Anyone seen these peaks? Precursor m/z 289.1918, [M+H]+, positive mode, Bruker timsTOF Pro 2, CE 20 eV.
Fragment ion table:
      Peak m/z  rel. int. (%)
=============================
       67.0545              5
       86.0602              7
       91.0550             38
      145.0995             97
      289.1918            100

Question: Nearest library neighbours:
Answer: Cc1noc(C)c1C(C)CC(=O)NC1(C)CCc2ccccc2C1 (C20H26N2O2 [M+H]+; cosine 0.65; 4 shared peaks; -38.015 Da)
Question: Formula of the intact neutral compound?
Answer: C17H24N2O2
Question: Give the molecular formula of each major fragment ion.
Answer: 145.0995 C11H13+; 91.0550 C7H7+; 86.0602 C4H8NO+; 67.0545 C5H7+
Question: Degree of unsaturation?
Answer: 7
Question: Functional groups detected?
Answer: amide, tertiary amine, benzene ring, morpholine
Question: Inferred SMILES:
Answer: CNC(=O)C1CN(CC2(c3ccccc3)CCC2)CCO1
